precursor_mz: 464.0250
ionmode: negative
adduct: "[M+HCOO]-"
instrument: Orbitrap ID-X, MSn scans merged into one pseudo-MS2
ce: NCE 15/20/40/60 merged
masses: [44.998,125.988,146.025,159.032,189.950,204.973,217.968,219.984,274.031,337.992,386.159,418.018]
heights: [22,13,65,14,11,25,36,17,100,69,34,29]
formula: C16H18ClNO6S2
rdbe: 8
groups: sulfone, methoxy, sulfonamide, benzene ring, pyrrolidine, furan, aryl chloride
smiles: COc1ccc(S(=O)(=O)N2CCC(S(=O)(=O)Cc3ccco3)C2)cc1Cl
